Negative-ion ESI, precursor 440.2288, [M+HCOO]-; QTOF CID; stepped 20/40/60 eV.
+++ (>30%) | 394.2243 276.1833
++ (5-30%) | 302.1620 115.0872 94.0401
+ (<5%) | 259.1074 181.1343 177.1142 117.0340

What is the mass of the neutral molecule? 395.2321. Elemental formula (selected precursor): C23H30N5O4-. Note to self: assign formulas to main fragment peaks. 394.2243 C22H28N5O2-, 302.1620 C15H20N5O2-, 276.1833 C14H22N5O-. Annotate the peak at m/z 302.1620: C15H20N5O2-. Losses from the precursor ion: CH2O2 (formic acid from the adduct) to 394.2243. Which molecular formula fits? C22H29N5O2. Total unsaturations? 11. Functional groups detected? amide; aniline nitrogen; benzene ring; piperidine; pyrimidine. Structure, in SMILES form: CCCC(NC(=O)Cc1ccccc1)C(=O)NC1CCCN(c2ncccn2)C1.
